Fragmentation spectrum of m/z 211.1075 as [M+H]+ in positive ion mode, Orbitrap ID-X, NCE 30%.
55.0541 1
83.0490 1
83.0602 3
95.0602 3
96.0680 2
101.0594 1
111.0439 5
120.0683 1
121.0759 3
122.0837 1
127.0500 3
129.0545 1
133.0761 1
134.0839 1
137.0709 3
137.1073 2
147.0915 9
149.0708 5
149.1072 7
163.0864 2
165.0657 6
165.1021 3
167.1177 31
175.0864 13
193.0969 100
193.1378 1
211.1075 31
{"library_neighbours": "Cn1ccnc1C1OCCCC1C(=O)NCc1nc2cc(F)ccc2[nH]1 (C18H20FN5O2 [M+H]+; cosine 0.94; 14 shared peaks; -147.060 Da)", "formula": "C10H14N2O3", "smiles": "Cn1ccnc1C1OCCCC1C(=O)O"}
